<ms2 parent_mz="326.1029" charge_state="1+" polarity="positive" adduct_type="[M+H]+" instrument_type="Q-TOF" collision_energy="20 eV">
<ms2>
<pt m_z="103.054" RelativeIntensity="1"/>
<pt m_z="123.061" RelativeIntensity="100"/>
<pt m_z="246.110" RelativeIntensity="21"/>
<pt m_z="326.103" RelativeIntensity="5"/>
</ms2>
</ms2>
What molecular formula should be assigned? C16H17F2NO2S. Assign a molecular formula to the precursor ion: C16H18F2NO2S+. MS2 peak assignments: 246.110 C15H14F2N+; 123.061 C8H8F+. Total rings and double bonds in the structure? 8. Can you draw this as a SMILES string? Cc1ccc(F)cc1CNc1ccc(F)cc1CS(C)(=O)=O.
